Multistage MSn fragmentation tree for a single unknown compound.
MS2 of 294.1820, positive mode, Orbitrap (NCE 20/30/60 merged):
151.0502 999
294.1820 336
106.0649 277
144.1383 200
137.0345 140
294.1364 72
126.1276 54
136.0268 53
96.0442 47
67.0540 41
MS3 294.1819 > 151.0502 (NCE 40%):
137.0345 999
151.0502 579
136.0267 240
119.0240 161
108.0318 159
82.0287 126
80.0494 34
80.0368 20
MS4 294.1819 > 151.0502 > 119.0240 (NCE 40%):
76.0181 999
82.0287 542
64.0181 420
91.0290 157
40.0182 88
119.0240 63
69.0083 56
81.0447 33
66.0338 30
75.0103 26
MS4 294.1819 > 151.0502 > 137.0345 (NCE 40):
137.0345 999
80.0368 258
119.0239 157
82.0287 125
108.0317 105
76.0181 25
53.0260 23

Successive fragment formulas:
C15H24N3O3+ -(C8H17NO)-> C7H7N2O2+ -(CH4O)-> C6H3N2O+
C15H24N3O3+ -(C8H17NO)-> C7H7N2O2+ -(CH2)-> C6H5N2O2+
1. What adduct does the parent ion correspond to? [M+H]+
2. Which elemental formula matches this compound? C15H23N3O3
3. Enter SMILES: COc1cc(NC(=O)N2CCC(O)CC(C)(C)C2)ccn1
